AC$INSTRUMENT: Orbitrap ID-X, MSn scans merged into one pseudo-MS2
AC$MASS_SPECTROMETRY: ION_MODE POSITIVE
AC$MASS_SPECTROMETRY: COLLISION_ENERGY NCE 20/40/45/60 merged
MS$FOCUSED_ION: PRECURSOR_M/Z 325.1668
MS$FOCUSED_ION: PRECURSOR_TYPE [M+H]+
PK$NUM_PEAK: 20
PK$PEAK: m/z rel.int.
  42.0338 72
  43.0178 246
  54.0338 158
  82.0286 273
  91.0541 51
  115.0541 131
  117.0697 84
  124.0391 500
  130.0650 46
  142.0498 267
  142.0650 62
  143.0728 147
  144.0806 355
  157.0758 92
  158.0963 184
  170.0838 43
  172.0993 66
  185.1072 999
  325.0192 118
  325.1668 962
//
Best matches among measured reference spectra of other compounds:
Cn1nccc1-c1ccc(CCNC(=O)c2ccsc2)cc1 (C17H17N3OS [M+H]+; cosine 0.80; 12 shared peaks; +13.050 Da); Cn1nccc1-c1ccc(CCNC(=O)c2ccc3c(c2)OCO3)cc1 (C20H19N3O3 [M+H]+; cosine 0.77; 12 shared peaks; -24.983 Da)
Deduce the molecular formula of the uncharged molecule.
C18H20N4O2
Exercise: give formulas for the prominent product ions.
185.1072 C12H13N2+; 124.0391 C6H6NO2+; 82.0286 C4H4NO+; 54.0338 C3H4N+; 43.0178 C2H3O+
Substructure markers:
91.0541 = benzyl/tropylium
Ring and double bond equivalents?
11
SMILES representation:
C(=O)(NCCc1ccc(-c2cnn(C)c2)cc1)c1c(C)noc1C
